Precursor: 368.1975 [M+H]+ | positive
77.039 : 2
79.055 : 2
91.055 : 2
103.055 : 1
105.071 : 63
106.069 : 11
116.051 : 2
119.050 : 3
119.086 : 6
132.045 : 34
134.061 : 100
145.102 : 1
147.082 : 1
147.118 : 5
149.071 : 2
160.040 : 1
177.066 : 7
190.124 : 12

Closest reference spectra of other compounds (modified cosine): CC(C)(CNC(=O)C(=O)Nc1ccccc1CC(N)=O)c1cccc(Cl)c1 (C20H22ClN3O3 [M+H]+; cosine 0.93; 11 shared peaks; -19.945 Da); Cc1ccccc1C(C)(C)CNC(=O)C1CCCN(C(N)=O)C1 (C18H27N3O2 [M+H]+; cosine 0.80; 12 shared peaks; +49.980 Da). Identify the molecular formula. C21H25N3O3. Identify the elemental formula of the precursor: C21H26N3O3+. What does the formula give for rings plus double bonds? 11. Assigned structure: Cc1cccc(C(C)(C)CNC(=O)C(=O)Nc2ccccc2CC(N)=O)c1. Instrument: Bruker timsTOF Pro 2. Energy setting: 40 eV. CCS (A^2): 194.1.
